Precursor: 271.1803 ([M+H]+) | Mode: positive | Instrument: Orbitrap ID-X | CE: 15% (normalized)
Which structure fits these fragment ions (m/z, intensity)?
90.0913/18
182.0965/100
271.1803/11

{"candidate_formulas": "C17H22N2O (-0.7 ppm), C12H22F4N2 (+4.1 ppm), C14H23FN2O2 (-4.9 ppm); 5 CHNOPSFCl formulas within 5 ppm", "formula": "C17H22N2O", "precursor_ion": "C17H23N2O+", "class": "Benzylethers", "smiles": "CC(OCCN(C)C)(c1ccccc1)c1ccccn1", "name": "UNII-WC177DTO9Q"}
